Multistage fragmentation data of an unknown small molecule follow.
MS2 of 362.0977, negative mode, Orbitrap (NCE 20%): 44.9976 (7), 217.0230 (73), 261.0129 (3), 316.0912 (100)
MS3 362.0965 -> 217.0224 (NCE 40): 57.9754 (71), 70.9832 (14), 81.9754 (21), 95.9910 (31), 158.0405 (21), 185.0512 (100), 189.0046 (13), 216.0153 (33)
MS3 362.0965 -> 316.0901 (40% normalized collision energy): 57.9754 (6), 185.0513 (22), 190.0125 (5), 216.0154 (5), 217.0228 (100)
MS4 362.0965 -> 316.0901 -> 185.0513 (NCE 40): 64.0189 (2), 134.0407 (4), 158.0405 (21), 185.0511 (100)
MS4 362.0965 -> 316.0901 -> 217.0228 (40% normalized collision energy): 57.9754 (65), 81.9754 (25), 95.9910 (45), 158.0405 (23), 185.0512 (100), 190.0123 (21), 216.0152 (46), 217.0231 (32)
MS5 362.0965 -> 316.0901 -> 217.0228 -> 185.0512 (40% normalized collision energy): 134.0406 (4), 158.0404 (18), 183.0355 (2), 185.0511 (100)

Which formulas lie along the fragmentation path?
C17H17FN3O3S- -(CH2O2)-> C16H15FN3OS- -(C5H9NO)-> C11H6FN2S- -(S)-> C11H6FN2-
1. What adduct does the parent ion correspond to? [M+HCOO]-
2. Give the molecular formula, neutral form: C16H16FN3OS
3. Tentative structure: CC(C)(C)NC(=O)c1csc2nc(-c3ccc(F)cc3)cn12
